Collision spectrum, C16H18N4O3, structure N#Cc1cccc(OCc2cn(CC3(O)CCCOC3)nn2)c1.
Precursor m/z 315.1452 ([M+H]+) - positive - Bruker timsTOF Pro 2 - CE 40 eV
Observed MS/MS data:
mz	Int.	label
197.117	13
173.072	4	C10H9N2O+
120.045	39	C7H6NO+
101.061	100	C5H9O2+
97.066	13	C6H9O+
83.050	36	C5H7O+
82.041	7	C3H4N3+
77.040	6	C6H5+
